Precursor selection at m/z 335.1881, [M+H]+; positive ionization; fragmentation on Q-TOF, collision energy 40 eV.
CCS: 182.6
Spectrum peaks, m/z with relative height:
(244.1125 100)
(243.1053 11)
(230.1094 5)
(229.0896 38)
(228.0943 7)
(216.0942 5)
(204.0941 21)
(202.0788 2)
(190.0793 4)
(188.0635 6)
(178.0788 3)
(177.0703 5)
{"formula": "C17H23FN4O2", "smiles": "COC(CN1CCN(c2cc(-c3ccccc3F)n[nH]2)CC1)OC", "name": "1-(2,2-dimethoxyethyl)-4-[3-(2-fluorophenyl)-1H-pyrazol-5-yl]piperazine"}
